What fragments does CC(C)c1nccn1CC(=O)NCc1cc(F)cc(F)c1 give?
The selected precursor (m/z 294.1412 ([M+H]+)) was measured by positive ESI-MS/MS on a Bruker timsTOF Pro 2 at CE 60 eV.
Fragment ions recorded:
154.047;5 / 127.036;100 / 123.092;9 / 111.092;23 / 109.077;38 / 107.029;6 / 101.020;9 / 96.068;31 / 95.061;32 / 81.045;9 / 69.045;10
